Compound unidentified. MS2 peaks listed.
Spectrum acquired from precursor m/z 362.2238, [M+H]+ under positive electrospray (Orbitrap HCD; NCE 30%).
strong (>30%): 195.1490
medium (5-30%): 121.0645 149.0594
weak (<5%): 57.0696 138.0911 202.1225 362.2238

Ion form [M+H]+; neutral M computed as 362.2238 - 1.0073 = 361.2165.
5 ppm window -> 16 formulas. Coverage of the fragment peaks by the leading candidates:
C20H28FN3O2 -0.1 ppm, 100%
C23H27N3O +3.1 ppm, 91%
C17H29F2N3O3 -3.3 ppm, 88%
C13H25F2N9O +4.2 ppm, 88%
The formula C20H28FN3O2 best accounts for the observed fragments, at -0.1 ppm and RDBE 8.
Product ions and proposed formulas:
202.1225 C13H16NO+, loss of C7H13FN2O
195.1490 C11H19N2O+, loss of C9H10FNO
138.0911 C8H12NO+, loss of C12H17FN2O
121.0645 C8H9O+, loss of C12H20FN3O
Possible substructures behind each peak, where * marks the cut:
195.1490 *C(C)N1CCC(N2CCCC2=O)CC1
Match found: C20H28FN3O2 / CC(C(=O)N(C)Cc1cccc(F)c1)N1CCC(N2CCCC2=O)CC1
Other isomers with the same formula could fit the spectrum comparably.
